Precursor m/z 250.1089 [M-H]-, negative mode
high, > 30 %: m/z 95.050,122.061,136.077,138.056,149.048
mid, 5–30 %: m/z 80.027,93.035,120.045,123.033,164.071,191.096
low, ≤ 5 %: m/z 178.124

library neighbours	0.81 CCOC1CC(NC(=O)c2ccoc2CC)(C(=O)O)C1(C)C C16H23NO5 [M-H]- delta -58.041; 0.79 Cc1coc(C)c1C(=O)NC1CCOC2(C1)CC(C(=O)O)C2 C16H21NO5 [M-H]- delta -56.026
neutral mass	251.1158
formula	C13H17NO4
precursor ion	C13H16NO4-
fragments	149.048 C8H7NO2-, 138.056 C7H8NO2-, 136.077 C8H10NO-, 122.061 C7H8NO-, 95.050 C6H7O-
smiles	CCc1occc1C(=O)NC1CC(CC(=O)O)C1
instrument	Bruker timsTOF Pro 2
collision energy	40 eV
ccs	161.8
